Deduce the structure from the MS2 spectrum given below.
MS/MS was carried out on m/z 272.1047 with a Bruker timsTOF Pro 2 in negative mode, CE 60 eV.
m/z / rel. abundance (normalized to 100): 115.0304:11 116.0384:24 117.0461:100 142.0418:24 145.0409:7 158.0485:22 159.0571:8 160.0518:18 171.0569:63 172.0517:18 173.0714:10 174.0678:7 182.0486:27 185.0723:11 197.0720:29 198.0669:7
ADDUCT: [M-H]-
FORMULA: C14H15N3O3
SMILES: OC(=O)C1CCN(c2nc3ccccc3c(=O)[nH]2)CC1
